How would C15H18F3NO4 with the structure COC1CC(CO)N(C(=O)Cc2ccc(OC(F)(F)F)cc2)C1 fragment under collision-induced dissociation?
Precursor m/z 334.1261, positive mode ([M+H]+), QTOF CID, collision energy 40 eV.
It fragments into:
+++ (30-100%): m/z 175.037
++ (5-30%): m/z 132.103 114.092 82.066 100.077 316.117
+ (0-5%): m/z 109.045 80.051
CCS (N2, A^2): 173.2
